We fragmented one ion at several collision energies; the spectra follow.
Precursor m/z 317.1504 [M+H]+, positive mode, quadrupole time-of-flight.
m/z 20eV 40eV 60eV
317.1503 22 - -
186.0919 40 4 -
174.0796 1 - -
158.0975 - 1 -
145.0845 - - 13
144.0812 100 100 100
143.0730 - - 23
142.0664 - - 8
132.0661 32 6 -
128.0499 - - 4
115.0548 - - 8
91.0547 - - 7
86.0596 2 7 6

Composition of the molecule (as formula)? C17H20N2O4
Best-matching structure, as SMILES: Cc1ccc2[nH]cc(CCC(=O)N3CCOC(C(=O)O)C3)c2c1
What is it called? 4-[3-(5-methyl-1H-indol-3-yl)propanoyl]morpholine-2-carboxylic acid
